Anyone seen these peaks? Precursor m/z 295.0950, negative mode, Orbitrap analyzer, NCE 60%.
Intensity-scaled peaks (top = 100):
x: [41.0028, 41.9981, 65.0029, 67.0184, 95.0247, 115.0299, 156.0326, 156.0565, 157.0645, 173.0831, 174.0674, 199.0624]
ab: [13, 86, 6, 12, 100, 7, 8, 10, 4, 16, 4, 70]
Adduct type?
[M-H]-
Formula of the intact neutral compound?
C14H12N6O2
Compound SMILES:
Cc1nc(-c2cccc(NC(=O)c3ccc(=O)[nH]n3)c2)n[nH]1
